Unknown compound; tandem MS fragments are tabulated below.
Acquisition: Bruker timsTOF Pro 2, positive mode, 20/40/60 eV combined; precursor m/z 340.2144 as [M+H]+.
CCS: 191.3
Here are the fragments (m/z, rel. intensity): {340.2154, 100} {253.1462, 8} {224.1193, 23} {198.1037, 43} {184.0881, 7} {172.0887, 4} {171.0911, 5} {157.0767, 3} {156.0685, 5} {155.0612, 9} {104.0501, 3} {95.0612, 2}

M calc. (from [M+H]+): 340.2144 - 1.0073 = 339.2071 Da
Tolerance 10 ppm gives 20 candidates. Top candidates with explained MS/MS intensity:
C16H26FN5O2 +0.2 ppm, 12%
C19H25N5O +3.6 ppm, 96%
C11H29N7O3S +5.5 ppm, 76%
C13H30FN5O2S -9.7 ppm, 20%
The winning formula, C19H25N5O, shows a +3.6 ppm deviation and RDBE 10.
Annotated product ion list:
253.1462 C15H17N4+, loss of C4H9NO
224.1193 C14H14N3+, loss of C5H12N2O
198.1037 C12H12N3+, loss of C7H14N2O
184.0881 C11H10N3+, loss of C8H16N2O
172.0887 C10H10N3+, loss of C9H16N2O
156.0685 C10H8N2+, loss of C9H18N3O
155.0612 C10H7N2+, loss of C9H19N3O
The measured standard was 2-[4-(2-phenylpyrimidin-4-yl)piperazin-1-yl]-N-propylacetamide (C19H25N5O), SMILES CCCNC(=O)CN1CCN(c2ccnc(-c3ccccc3)n2)CC1.
